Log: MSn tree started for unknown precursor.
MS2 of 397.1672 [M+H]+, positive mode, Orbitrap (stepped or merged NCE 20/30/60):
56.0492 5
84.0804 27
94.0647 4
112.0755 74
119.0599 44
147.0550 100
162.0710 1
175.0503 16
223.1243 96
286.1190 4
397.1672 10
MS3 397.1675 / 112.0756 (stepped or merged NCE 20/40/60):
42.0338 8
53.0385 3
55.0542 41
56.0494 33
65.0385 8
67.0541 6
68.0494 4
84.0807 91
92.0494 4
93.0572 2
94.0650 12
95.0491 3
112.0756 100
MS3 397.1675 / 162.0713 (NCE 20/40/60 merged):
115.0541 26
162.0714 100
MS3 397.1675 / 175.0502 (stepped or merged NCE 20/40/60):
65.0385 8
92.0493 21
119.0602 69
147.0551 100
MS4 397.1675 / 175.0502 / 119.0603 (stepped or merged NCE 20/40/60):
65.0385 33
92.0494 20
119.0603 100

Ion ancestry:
C21H22FN4O3+, minus C15H12FN3O2 gives C6H10NO+
C21H22FN4O3+, minus C11H13N3O3 gives C10H9FN+
C21H22FN4O3+, minus C12H15FN2O gives C9H7N2O2+, minus C2O2 gives C7H7N2+
Formula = C21H21FN4O3
Smiles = O=C(Nc1cccc(F)c1)C1CCN(C(=O)Cn2c(=O)[nH]c3ccccc32)CC1
